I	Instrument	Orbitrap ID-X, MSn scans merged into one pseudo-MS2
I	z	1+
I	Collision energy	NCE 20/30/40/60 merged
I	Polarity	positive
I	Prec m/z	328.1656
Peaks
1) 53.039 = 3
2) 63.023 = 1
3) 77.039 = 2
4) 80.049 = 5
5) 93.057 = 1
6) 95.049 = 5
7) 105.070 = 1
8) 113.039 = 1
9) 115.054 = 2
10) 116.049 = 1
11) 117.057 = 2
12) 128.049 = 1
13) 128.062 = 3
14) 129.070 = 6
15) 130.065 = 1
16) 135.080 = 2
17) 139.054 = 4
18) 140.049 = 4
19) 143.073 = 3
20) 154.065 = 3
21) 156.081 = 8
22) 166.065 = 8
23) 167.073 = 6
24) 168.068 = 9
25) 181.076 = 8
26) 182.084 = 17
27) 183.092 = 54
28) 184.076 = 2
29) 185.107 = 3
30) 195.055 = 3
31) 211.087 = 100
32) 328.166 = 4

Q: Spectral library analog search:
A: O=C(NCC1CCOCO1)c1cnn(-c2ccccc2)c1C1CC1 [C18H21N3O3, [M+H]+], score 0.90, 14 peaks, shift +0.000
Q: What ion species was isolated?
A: [M+H]+
Q: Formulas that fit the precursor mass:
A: C18H21N3O3 (+0.1 ppm), C9H23FN7O3P (-0.2 ppm), C13H30ClN3S2 (+4.1 ppm); 19 CHNOPSFCl formulas within 5 ppm
Q: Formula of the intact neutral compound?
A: C18H21N3O3
Q: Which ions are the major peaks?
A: 211.087 C13H11N2O+; 183.092 C12H11N2+; 182.084 C12H10N2+; 181.076 C12H9N2+; 168.068 C11H8N2+; 167.073 C12H9N+; 166.065 C12H8N+; 80.049 C5H6N+
Q: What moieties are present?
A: amide, benzene ring, pyrazole
Q: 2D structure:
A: O=C(NCC1COCCO1)c1cnn(-c2ccccc2)c1C1CC1
